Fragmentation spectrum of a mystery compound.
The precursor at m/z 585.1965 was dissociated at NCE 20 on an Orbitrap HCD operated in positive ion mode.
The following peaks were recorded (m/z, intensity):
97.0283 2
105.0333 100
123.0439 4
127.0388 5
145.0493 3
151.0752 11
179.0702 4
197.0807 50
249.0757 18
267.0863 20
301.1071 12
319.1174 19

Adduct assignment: [M+H]+. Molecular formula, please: C30H32O12. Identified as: Benzoylalbiflorin. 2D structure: OC1CC2(C)OC(=O)C3(COC(=O)c4ccccc4)C1CC23OC1OC(COC(=O)c2ccccc2)C(O)C(O)C1O. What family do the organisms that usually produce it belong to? Paeoniaceae.
